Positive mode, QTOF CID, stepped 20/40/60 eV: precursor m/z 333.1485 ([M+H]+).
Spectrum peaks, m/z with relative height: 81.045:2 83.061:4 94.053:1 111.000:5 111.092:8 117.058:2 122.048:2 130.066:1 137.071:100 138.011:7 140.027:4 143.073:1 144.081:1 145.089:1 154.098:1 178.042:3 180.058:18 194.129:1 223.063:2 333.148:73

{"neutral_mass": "332.1404", "fragments": "180.058 C10H11ClN+; 138.011 C7H5ClN+; 137.071 C7H9N2O+; 111.092 C6H11N2+; 111.000 C6H4Cl+", "formula": "C17H21ClN4O", "smiles": "CCc1cc(C(=O)NC2CCN(c3ccc(Cl)cc3)C2)n(C)n1"}
